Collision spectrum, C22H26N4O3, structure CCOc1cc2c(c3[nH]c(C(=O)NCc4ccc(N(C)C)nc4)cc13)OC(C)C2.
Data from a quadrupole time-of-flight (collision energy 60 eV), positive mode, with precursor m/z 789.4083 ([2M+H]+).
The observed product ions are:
123.093  6 C7H11N2+, 135.093  76 C8H11N2+, 152.120  10 C8H14N3+, 395.209  100 C22H27N4O3+
CCS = 272.7
